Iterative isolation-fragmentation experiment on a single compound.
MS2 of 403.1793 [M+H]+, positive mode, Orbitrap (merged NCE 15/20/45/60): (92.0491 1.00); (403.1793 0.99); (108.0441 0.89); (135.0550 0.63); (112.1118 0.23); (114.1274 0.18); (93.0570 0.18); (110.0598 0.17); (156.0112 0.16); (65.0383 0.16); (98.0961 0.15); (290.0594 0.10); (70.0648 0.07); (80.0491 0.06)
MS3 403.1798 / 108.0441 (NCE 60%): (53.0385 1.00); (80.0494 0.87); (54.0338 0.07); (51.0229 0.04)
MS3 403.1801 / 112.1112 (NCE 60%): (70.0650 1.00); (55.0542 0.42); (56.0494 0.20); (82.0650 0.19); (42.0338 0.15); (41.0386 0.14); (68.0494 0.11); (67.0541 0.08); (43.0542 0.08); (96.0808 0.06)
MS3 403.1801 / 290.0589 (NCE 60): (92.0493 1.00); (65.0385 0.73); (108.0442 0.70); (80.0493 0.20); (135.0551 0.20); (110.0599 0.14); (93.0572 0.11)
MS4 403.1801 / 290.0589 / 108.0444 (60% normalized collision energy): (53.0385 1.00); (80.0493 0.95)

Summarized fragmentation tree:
C20H27N4O3S+, minus C13H13N3O3S gives C7H14N+
C20H27N4O3S+, minus C7H15N gives C13H12N3O3S+
Q: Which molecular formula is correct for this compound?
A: C20H26N4O3S
Q: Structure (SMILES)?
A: S(=O)(=O)(c1ccc(NC(=O)NCc2cccnc2)cc1)N1CC(C)CC(C)C1
